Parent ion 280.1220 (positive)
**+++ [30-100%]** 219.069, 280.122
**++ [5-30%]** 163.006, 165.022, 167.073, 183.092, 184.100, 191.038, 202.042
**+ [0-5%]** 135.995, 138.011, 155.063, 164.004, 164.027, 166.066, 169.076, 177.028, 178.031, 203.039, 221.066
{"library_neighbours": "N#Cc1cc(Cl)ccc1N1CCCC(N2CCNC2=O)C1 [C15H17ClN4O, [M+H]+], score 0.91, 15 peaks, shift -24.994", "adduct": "[M+H]+", "formula": "C14H18ClN3O", "fragments": "219.069 C12H12ClN2+; 202.042 C12H9ClN+; 191.038 C10H8ClN2+; 184.100 C12H12N2+; 183.092 C12H11N2+; 167.073 C12H9N+; 165.022 C8H6ClN2+; 163.006 C8H4ClN2+", "smiles": "N#Cc1cc(Cl)ccc1N1CCC(NCCO)CC1", "instrument": "Bruker timsTOF Pro 2", "collision_energy": "20/40/60 eV combined", "ccs": "163.2"}
